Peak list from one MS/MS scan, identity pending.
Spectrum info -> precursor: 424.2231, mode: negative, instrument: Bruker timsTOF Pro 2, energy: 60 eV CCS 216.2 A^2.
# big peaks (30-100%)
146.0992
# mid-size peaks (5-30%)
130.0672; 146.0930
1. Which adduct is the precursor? [M+HCOO]-
2. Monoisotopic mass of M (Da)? 379.2260
3. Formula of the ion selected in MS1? C24H30N3O4-
4. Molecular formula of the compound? C23H29N3O2
5. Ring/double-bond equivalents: 11
6. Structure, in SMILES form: CCNC(=O)c1ccc(CNC(=O)CCN2c3ccccc3CCC2C)cc1
7. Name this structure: N-ethyl-4-{[3-(2-methyl-1,2,3,4-tetrahydroquinolin-1-yl)propanamido]methyl}benzamide
